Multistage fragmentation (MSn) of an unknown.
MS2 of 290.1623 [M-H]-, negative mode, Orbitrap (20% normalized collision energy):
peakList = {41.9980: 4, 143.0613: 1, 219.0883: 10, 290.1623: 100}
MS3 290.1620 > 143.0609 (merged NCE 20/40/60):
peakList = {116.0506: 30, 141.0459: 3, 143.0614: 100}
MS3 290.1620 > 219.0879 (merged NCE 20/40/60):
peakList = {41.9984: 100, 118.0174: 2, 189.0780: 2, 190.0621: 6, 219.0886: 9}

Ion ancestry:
C14H20N5O2- -(C4H9N)-> C10H11N4O2-
Question: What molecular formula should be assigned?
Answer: C14H21N5O2
Question: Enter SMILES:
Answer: CN(C)C(=O)c1cc(NC(=O)N2CC(N(C)C)C2)ccn1
